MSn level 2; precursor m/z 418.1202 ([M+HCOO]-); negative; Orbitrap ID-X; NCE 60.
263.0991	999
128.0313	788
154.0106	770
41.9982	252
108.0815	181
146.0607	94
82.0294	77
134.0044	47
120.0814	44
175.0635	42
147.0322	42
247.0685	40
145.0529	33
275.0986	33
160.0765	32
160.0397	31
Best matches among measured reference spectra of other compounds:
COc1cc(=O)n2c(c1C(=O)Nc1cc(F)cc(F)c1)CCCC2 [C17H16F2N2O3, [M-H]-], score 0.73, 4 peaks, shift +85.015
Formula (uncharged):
C19H17F2N3O3
Fragment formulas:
154.0106 C7H2F2NO-; 146.0607 C9H8NO-; 108.0815 C7H10N-; 82.0294 C4H4NO-; 41.9982 CNO-
Signature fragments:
41.9982 = cyanate
Common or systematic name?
GLP-26
What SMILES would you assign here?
C#CCNC(=O)C(=O)c1c(C)c(C(=O)Nc2ccc(F)c(F)c2)n(C)c1C
